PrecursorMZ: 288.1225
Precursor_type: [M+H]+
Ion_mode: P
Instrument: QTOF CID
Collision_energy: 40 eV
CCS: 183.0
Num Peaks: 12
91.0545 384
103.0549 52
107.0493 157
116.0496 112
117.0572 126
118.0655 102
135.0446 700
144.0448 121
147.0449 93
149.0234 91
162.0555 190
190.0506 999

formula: C16H17NO4
smiles: COC1CCCC1OC(=O)c1ccc(-c2cnco2)cc1
